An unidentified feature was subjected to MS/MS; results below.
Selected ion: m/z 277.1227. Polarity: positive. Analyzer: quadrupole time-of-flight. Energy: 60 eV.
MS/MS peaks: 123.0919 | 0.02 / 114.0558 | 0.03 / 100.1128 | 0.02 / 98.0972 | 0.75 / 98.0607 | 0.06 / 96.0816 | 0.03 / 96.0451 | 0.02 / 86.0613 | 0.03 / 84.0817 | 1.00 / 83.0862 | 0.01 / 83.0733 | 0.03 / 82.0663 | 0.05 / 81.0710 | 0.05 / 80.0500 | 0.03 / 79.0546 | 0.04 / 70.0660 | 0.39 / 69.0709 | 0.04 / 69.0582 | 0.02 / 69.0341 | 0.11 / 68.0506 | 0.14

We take [M+H]+, so the intact neutral weighs 277.1227 - 1.0073 = 276.1154 Da.
Of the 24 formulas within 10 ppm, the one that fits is C11H20N2O4S (+3.8 ppm, RDBE 3).
Breaking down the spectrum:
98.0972 C6H12N+, loss of C5H9NO4S
84.0817 C5H10N+, loss of C6H11NO4S; tetrahydropyridinium (piperidine type)
70.0660 C4H8N+, loss of C7H13NO4S; pyrrolinium (proline/pyrrolidine immonium)
69.0341 C4H5O+, loss of C7H16N2O3S
68.0506 C4H6N+, loss of C7H15NO4S
Rough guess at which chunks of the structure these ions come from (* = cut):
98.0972 *N1CCCC(C)C1
84.0817 *C1CCCN(*)C1
70.0660 *C1CCN(*)C1
68.0506 *C1CCN(*)C1
This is 1-[(3-methylpiperidin-1-yl)sulfonyl]pyrrolidine-3-carboxylic acid (C11H20N2O4S): CC1CCCN(S(=O)(=O)N2CCC(C(=O)O)C2)C1
